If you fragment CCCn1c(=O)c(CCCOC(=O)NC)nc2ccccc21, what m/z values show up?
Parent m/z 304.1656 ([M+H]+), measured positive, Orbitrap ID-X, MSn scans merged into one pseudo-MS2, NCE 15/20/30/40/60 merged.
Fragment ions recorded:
peak_mz, height, assignment
187.0867, 1.00, C11H11N2O+
229.1338, 0.47, C14H17N2O+
131.0604, 0.20, C8H7N2+
169.0761, 0.15, C11H9N2+
119.0603, 0.13, C7H7N2+
159.0917, 0.08, C10H11N2+
159.0554, 0.07, C9H7N2O+
65.0385, 0.05, 
90.0338, 0.05, 
92.0494, 0.03, 
104.0494, 0.03, 
168.0683, 0.03, C11H8N2+
